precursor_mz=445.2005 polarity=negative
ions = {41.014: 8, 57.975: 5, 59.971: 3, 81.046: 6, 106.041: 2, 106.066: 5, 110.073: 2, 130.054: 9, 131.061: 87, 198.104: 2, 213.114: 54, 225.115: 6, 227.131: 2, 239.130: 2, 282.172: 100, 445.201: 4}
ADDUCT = [M-H]-
NEUTRAL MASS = 446.2066
FORMULA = C24H26N6O3
FRAGMENTS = 282.172 C16H20N5-; 213.114 C12H13N4-; 131.061 C8H7N2-
GROUPS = aniline nitrogen, urea, benzene ring, piperazine, pyrimidine
NAME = N-(2H-1,3-BENZODIOXOL-5-YL)-4-{6-METHYL-2-[(4-METHYLPHENYL)AMINO]PYRIMIDIN-4-YL}PIPERAZINE-1-CARBOXAMIDE
SMILES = Cc1ccc(Nc2nc(C)cc(N3CCN(C(=O)Nc4ccc5c(c4)OCO5)CC3)n2)cc1
INSTRUMENT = Orbitrap ID-X, MSn scans merged into one pseudo-MS2
COLLISION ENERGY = stepped or merged NCE 20/30/40/60
